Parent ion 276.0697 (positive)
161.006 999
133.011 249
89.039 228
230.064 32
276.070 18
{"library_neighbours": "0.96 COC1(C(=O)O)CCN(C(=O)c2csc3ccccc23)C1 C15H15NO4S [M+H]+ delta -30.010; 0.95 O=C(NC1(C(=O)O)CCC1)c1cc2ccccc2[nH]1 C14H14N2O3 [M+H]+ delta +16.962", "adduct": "[M+H]+", "formula": "C14H13NO3S", "precursor_ion": "C14H14NO3S+", "fragments": "230.064 C13H12NOS+; 161.006 C9H5OS+; 133.011 C8H5S+", "neutral_losses": "CH2O2 (formic acid (or H2O + CO)) to 230.064", "smiles": "O=C(O)C1CCCN1C(=O)c1cc2ccccc2s1", "instrument": "Bruker timsTOF Pro 2", "collision_energy": "20/40/60 eV combined"}
